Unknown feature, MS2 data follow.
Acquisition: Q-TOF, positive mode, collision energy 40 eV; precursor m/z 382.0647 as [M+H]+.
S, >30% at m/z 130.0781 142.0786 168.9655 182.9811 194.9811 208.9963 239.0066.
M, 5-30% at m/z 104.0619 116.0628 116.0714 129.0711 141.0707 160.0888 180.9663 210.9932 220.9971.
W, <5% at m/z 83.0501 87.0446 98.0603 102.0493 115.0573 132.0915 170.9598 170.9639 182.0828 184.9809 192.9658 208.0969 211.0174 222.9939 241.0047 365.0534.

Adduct [M+H]+ -> M = 382.0647 - 1.0073 = 381.0574 Da
Elemental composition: C17H20BrNO4, -0.4 ppm, RDBE 8.
Here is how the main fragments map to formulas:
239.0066 C11H12BrO+, loss of C6H9NO3
220.9971 C11H10Br+, loss of C6H11NO4
208.9963 C10H10Br+, loss of C7H11NO4
194.9811 C9H8Br+, loss of C8H13NO4
182.9811 C8H8Br+, loss of C9H13NO4
168.9655 C7H6Br+, loss of C10H15NO4
142.0786 C11H10+, loss of C6H11BrNO4
130.0781 C10H10+, loss of C7H11BrNO4
129.0711 C10H9+, loss of C7H12BrNO4
Interpreted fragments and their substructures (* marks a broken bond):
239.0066 *C1(c2cccc(Br)c2)CCOCC1
Answer: 1-[4-(3-bromophenyl)oxane-4-carbonyl]pyrrolidine-3-carboxylic acid; C17H20BrNO4; O=C(O)C1CCN(C(=O)C2(c3cccc(Br)c3)CCOCC2)C1
